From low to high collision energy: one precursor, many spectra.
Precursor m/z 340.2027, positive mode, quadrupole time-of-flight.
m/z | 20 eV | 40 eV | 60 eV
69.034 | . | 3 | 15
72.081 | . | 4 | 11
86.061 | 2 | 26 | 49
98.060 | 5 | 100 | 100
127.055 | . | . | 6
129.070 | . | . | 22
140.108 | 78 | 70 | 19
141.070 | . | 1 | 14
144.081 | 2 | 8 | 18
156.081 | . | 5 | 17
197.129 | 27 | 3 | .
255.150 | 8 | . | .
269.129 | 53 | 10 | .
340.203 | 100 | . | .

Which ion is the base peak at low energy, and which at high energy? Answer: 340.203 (C20H26N3O2+) and 98.060 (C5H8NO+), respectively.
Q: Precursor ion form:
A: [M+H]+
Q: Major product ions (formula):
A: 269.129 C16H17N2O2+, 197.129 C10H17N2O2+, 156.081 C11H10N+, 144.081 C10H10N+, 140.108 C8H14NO+, 129.070 C10H9+, 98.060 C5H8NO+, 86.061 C4H8NO+
Q: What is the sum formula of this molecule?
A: C20H25N3O2
Q: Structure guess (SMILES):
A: CC(C)C1NCCC1C(=O)NCC(=O)Nc1cccc2ccccc12
Q: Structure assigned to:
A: N-(naphthalen-1-yl)-2-{[2-(propan-2-yl)pyrrolidin-3-yl]formamido}acetamide
